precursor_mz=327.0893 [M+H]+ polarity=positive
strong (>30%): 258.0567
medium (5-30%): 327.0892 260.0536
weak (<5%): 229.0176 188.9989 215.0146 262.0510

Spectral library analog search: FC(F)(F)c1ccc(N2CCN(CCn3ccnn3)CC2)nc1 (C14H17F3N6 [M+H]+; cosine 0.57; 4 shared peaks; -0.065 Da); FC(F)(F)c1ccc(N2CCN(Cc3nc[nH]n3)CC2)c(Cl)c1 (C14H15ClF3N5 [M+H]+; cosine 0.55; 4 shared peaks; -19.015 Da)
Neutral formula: C13H16Cl2N6
Name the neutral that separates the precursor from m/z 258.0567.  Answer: C2H3N3
What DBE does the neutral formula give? 8
Proposed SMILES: Clc1cnc(N2CCN(CCn3cncn3)CC2)c(Cl)c1
Instrument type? Bruker timsTOF Pro 2
Energy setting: 20 eV
CCS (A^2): 175.4
